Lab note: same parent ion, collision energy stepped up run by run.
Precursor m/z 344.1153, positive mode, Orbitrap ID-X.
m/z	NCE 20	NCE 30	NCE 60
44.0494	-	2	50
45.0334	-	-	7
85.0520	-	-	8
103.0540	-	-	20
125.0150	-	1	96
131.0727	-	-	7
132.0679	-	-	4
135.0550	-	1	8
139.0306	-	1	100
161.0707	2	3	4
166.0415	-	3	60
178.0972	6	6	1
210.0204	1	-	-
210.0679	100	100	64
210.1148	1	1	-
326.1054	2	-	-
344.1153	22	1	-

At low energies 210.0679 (C11H13ClNO+) dominates the spectrum; 139.0306 (C8H8Cl+) does so at high energies.
Adduct: [M+H]+
Formula: C18H18ClN3O2
Smiles: O=C(CCc1cccc(Cl)c1)NCCn1cc(-c2ccoc2)cn1
